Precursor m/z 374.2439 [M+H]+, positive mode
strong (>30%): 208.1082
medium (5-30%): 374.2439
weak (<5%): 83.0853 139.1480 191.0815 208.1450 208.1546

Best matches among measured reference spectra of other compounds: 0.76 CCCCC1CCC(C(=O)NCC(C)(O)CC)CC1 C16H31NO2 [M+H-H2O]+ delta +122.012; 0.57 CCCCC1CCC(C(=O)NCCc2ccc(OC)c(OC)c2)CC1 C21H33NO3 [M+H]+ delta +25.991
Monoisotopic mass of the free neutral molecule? 373.2365
So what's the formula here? C21H31N3O3
Which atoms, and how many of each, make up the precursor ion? C21H32N3O3+
SMILES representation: COc1ccc2c(c1)n(CCN)c(=O)n2C(=O)C1CC(C)CCC1C(C)C
Instrument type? Orbitrap ID-X
Collision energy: NCE 15%
